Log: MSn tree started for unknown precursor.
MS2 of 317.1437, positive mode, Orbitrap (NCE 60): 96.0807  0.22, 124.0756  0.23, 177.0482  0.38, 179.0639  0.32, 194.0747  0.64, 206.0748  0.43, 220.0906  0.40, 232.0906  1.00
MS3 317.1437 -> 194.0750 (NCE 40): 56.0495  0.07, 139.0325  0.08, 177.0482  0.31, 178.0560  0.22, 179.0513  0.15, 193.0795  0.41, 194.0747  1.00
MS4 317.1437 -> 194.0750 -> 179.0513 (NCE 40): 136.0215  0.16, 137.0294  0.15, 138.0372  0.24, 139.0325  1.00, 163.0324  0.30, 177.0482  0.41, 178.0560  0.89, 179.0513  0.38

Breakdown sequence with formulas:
C16H21N4OS+ -(C7H9NO)-> C9H12N3S+ -(CH3)-> C8H9N3S+
Question: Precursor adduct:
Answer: [M+H]+
Question: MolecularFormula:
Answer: C16H20N4OS
Question: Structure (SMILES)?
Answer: CCc1nc(N2CCN3C(=O)CCC3C2)c2scc(C)c2n1
